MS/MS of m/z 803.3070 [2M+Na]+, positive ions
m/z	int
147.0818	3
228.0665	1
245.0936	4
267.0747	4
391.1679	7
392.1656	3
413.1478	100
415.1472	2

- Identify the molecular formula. C23H22N2O4
- What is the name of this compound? N-(2-methyl-5-{[(4S)-8-methyl-3,4-dihydro-2H-1-benzopyran-4-yl]carbamoyl}phenyl)furan-2-carboxamide
- In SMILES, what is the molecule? Cc1ccc(C(=O)NC2CCOc3c(C)cccc32)cc1NC(=O)c1ccco1
- Which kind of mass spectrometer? Bruker timsTOF Pro 2
- CE: 20/40/60 eV combined
- Collision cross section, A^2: 288.4
